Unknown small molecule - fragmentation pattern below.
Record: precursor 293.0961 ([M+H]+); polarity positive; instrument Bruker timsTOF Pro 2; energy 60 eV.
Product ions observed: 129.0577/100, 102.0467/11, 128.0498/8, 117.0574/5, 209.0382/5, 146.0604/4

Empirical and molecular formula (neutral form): C14H16N2O3S. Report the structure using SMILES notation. O=S(=O)(NC1CCOCC1)c1cccc2ncccc12. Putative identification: N-(oxan-4-yl)quinoline-5-sulfonamide.
